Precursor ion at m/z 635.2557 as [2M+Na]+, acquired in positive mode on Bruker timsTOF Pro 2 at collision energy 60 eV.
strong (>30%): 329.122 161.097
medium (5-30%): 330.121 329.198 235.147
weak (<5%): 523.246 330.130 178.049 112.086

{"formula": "C14H18N4O4", "smiles": "Cc1occc1CN(C)C(=O)c1cn(C2COCC2O)nn1"}
